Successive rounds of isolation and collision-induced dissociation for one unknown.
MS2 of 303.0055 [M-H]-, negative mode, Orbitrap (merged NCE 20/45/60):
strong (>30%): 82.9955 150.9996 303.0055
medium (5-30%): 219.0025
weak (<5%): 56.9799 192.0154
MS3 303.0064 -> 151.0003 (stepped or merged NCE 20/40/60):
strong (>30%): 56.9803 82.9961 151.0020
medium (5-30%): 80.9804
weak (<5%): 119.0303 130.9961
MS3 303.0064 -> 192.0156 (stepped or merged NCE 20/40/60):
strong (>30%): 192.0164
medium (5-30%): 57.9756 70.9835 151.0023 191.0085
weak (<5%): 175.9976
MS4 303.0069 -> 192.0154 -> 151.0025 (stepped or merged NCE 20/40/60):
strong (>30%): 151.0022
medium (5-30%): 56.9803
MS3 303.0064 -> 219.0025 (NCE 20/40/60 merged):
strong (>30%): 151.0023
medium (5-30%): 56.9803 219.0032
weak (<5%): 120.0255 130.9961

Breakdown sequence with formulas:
C14H8FN2OS2- -(C5H3OS)-> C9H5FN2S- -(CHN2)-> C8H4FS-
{"formula": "C14H9FN2OS2", "smiles": "O=C(Nc1nc(-c2ccc(F)cc2)cs1)c1cccs1"}
